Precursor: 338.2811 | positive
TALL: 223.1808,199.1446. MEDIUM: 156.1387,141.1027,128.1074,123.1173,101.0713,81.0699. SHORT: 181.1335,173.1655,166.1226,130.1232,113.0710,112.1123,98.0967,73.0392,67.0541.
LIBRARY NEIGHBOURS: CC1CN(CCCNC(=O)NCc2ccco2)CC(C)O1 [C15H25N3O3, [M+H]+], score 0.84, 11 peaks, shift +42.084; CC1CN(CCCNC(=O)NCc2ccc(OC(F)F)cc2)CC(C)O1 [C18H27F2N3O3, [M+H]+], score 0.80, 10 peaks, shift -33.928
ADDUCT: [M+H]+
CANDIDATE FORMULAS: C19H35N3O2 (+2.7 ppm), C12H32FN9O (+7.2 ppm), C14H33F2N7 (-8.1 ppm), C24H35N (-9.3 ppm); 8 CHNOPSFCl formulas within 10 ppm
FORMULA: C19H35N3O2
FRAGMENTS: 223.1808 C13H23N2O+; 199.1446 C10H19N2O2+; 156.1387 C9H18NO+; 141.1027 C7H13N2O+; 128.1074 C7H14NO+; 123.1173 C9H15+; 101.0713 C4H9N2O+; 81.0699 C6H9+
SMILES: CC1CN(CCCNC(=O)NCC2CCCC3(CC3)C2)CC(C)O1
INSTRUMENT: Bruker timsTOF Pro 2
COLLISION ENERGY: 40 eV
CCS: 190.7
